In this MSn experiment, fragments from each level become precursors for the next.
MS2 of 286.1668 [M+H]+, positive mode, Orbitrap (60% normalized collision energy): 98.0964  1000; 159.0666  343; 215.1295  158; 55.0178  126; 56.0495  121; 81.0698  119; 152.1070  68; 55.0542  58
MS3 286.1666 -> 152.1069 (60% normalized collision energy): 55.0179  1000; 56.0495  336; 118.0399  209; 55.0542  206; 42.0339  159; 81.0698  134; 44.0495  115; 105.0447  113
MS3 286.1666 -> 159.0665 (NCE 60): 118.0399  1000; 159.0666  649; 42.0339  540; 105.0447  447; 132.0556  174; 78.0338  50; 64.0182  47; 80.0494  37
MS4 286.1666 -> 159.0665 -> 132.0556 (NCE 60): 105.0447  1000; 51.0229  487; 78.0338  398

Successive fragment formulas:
C15H20N5O+ -(C6H6N4)-> C9H14NO+
C15H20N5O+ -(C7H13NO)-> C8H7N4+ -(CHN)-> C7H6N3+
formula	C15H19N5O
smiles	C=CC(=O)N1CC(Nc2ncnc3[nH]ccc23)CCC1C
